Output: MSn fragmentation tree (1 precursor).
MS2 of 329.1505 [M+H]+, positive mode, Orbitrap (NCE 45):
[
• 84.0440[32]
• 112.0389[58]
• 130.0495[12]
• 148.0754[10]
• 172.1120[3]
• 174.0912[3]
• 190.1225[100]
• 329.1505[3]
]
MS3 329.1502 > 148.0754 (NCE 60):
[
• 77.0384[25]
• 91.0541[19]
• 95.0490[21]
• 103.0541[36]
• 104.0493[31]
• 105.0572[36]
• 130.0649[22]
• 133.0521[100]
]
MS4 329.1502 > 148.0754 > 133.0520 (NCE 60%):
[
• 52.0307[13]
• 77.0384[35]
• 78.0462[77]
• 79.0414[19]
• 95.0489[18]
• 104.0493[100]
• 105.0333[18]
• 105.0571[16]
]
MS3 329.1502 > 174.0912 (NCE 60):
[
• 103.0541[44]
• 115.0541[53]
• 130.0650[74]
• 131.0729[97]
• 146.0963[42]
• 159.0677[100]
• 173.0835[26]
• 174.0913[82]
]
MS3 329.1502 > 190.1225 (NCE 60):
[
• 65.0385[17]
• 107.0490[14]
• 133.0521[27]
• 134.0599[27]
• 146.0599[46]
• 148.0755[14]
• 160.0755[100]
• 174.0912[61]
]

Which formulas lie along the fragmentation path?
C18H21N2O4+ -(C9H11NO3)-> C9H10NO+ -(CH3)-> C8H7NO+
C18H21N2O4+ -(C7H9NO3)-> C11H12NO+
C18H21N2O4+ -(C6H5NO3)-> C12H16NO+
{"formula": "C18H20N2O4", "smiles": "CC1=CC(C)(C)Nc2ccc(OC(=O)CN3C(=O)CCC3=O)cc21", "name": "(2,2,4-trimethyl-1H-quinolin-6-yl) 2-(2,5-dioxopyrrolidin-1-yl)acetate"}
